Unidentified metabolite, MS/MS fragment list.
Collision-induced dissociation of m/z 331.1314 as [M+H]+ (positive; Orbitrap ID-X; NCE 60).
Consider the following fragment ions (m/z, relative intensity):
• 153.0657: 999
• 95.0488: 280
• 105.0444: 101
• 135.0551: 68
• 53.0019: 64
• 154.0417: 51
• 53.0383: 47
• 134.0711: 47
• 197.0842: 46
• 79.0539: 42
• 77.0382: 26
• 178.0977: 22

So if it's [M+H]+, the molecule itself is 331.1314 - 1.0073 = 330.1241 Da.
Elemental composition C17H19ClN4O (-1.9 ppm, RDBE 10), picked from 33 formulas within 5 ppm.
Identify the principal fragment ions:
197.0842 C10H14ClN2+, loss of C7H6N2O
154.0417 C8H9ClN+, loss of C9H11N3O
135.0551 C7H7N2O+, loss of C10H13ClN2
134.0711 C7H8N3+, loss of C10H12ClNO
105.0444 C6H5N2+, loss of C11H15ClN2O
53.0383 C4H5+, loss of C13H15ClN4O
53.0019 C3HO+, loss of C14H19ClN4
Bond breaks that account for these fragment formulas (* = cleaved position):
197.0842 *N1CCN(c2ccc(Cl)cc2)CC1
135.0551 *C(=O)c1cc(C2CC2)[nH]n1
105.0444 *c1cc(C2CC2)[nH]n1
Verdict: 1-(4-CHLOROPHENYL)-4-(3-CYCLOPROPYL-1H-PYRAZOLE-5-CARBONYL)PIPERAZINE, formula C17H19ClN4O, SMILES N1(c2ccc(Cl)cc2)CCN(C(=O)c2cc(C3CC3)[nH]n2)CC1.
